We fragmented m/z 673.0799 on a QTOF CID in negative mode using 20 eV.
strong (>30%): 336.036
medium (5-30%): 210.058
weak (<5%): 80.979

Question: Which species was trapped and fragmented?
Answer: [2M-H]-
Question: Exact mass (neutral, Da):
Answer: 337.0442
Question: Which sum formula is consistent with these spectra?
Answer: C15H15NO4S2
Question: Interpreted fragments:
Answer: 336.036 C15H14NO4S2-; 210.058 C10H12NO2S-; 80.979 C4HS-
Question: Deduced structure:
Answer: Cc1ccc2c(c1)CCCN2S(=O)(=O)c1cc(C(=O)O)cs1
